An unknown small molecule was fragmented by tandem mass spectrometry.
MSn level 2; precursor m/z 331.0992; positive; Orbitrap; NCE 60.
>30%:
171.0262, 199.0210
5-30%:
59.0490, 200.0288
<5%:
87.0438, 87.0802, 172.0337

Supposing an [M+H]+ ion, M works out to 331.0992 - 1.0073 = 330.0919 Da.
Mass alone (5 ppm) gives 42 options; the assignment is C18H18O4S, error -2.0 ppm, RDBE 10.
Peak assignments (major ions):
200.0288 C12H8OS+, loss of C6H11O3
199.0210 C12H7OS+, loss of C6H12O3
171.0262 C11H7S+, loss of C7H12O4
59.0490 C3H7O+, loss of C15H12O3S
Structure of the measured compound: ethyl 2-methyl-2-[(5-oxidodibenzo[b,d]thien-4-yl)oxy]propanoate, C18H18O4S, CCOC(=O)C(C)(C)Oc1cccc2c3ccccc3[s+]([O-])c12.
